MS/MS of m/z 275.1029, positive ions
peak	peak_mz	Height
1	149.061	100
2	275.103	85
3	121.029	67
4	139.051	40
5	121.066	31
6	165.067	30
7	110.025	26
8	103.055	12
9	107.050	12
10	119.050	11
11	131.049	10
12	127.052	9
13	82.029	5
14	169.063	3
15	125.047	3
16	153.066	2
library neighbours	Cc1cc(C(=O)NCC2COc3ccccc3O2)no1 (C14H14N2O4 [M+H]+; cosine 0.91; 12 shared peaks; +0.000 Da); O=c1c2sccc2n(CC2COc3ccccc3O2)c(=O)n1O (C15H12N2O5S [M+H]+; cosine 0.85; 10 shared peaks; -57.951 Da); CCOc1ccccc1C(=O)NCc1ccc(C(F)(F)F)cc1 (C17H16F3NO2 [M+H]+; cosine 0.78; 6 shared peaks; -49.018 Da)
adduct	[M+H]+
formula	C14H14N2O4
fragments	149.061 C9H9O2+; 139.051 C6H7N2O2+; 121.029 C7H5O2+
groups	amide, benzene ring
smiles	Cc1cc(C(=O)NCC2COc3ccccc3O2)on1
instrument	Bruker timsTOF Pro 2
collision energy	20 eV
ccs	160.3
